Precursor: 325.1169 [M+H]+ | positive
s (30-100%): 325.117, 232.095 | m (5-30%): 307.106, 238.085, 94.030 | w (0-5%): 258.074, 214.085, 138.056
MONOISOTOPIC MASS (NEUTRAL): 324.1086
Candidate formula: C16H15F3N2O2
Label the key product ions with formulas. 307.106 C16H14F3N2O+, 232.095 C11H13F3NO+
Substructures: amide, benzene ring, morpholine, trifluoromethyl
SMILES: O=C(c1ccc[nH]1)N1CCOC(c2ccc(C(F)(F)F)cc2)C1
MS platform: Bruker timsTOF Pro 2
Collision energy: 20 eV
CCS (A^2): 174.2
